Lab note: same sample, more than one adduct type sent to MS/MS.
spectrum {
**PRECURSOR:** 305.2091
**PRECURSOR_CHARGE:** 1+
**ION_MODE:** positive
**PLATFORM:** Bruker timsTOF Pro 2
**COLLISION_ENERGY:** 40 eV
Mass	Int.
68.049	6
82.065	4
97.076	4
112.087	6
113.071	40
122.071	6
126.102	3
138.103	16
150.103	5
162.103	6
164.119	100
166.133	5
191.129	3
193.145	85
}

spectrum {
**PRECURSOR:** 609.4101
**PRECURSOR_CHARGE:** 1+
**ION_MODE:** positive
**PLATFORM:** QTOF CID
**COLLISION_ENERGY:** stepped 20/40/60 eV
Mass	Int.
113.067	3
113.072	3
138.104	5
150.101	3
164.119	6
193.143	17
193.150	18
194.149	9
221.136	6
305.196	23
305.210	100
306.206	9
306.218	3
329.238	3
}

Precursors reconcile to 304.2018 from 305.2091 as [M+H]+; 304.2014 from 609.4101 as [2M+H]+.
FORMULA	C15H24N6O
FRAGMENTS	from the [M+H]+ precursor, 193.145 C10H17N4+, 164.119 C9H14N3+, 138.103 C7H12N3+, 113.071 C5H9N2O+, 68.049 C4H6N+
SMILES	CC(C)c1nc2n(n1)CC(NCc1nnc(C(C)C)o1)CC2
